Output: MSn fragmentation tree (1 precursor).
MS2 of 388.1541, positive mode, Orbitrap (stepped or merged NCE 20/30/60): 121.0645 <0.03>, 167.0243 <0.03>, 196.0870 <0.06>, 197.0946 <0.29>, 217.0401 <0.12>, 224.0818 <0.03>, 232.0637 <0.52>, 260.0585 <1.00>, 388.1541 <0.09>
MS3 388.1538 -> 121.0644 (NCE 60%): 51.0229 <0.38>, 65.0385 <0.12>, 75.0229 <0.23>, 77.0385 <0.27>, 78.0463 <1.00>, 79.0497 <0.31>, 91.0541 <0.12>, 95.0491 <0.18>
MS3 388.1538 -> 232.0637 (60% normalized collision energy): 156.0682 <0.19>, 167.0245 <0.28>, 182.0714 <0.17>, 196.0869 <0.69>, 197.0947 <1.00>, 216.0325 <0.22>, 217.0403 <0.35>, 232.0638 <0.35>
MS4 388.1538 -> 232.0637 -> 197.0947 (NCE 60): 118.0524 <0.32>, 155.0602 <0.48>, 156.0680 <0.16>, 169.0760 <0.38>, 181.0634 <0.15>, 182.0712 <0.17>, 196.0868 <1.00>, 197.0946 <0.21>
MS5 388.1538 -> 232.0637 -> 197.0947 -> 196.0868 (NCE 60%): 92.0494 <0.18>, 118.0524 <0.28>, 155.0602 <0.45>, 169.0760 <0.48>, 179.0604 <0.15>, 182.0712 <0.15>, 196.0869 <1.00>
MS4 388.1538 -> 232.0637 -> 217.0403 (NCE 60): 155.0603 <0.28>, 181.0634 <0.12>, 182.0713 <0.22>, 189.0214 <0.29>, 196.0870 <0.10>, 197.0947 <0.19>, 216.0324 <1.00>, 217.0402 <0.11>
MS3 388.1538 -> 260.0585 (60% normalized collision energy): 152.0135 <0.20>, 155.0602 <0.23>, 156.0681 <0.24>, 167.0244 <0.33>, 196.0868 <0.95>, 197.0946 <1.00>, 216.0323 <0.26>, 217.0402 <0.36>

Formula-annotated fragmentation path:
C19H23ClN5O2+ -(C7H12N2O2)-> C12H11ClN3+ -(Cl)-> C12H11N3+ -(H)-> C12H10N3+
C19H23ClN5O2+ -(C7H12N2O2)-> C12H11ClN3+ -(CH3)-> C11H8ClN3+
C19H23ClN5O2+ -(C6H12N2O)-> C13H11ClN3O+
Selected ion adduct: [M+H]+
Formula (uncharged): C19H22ClN5O2
What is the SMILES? Cc1cc(C)nc(Nc2ccc(Cl)c(C(=O)N(C)C3CCN(C)C3=O)c2)n1
